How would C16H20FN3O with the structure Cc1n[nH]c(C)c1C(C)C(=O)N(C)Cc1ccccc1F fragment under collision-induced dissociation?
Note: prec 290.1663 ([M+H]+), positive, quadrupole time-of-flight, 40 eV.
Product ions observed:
123.092 / 100%
109.045 / 95%
83.073 / 14%
82.065 / 5%
83.029 / 4%
68.049 / 3%
290.168 / 2%
CCS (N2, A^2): 169.2
